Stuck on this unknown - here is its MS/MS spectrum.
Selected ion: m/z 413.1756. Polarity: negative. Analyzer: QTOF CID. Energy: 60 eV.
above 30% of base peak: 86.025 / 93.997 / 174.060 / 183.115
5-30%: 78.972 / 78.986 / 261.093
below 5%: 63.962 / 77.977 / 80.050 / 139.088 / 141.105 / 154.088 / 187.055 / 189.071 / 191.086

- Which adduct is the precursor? [M+HCOO]-
- Calculate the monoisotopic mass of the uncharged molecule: 368.1770
- Looking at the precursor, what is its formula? C19H29N2O6S-
- Determine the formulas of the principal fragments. 183.115 C9H15N2O2-; 174.060 C7H12NO2S-; 86.025 C3H4NO2-
- Determine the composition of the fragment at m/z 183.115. C9H15N2O2-
- Lost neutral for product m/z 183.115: C10H14O4S
- Neutral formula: C18H28N2O4S
- RDB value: 6
- List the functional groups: amide, alcohol, sulfonamide, benzene ring, piperidine
- Canonical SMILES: CC(c1ccccc1)C(C)(O)C(=O)NCC1CCN(S(C)(=O)=O)CC1
